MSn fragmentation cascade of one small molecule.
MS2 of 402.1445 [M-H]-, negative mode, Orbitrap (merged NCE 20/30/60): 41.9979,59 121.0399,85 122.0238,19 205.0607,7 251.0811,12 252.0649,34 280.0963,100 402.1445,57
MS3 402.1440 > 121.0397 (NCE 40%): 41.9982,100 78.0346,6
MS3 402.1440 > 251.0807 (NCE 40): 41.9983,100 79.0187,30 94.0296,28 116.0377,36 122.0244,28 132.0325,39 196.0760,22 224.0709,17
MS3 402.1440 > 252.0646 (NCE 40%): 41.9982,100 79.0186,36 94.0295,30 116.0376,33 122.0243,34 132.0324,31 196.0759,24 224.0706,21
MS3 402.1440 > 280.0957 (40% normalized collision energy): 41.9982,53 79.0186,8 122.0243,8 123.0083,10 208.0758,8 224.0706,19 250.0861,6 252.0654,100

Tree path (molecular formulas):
C23H20N3O4- -(C8H9NO2)-> C15H11N2O2-
C23H20N3O4- -(C8H10N2O)-> C15H10NO3-
C23H20N3O4- -(C6H6N2O)-> C17H14NO3-
Question: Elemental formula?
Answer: C23H21N3O4
Question: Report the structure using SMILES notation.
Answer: O=C(NC(Cc1ccccc1)C(=O)Nc1ccc2c(c1)OCCO2)c1cccnc1
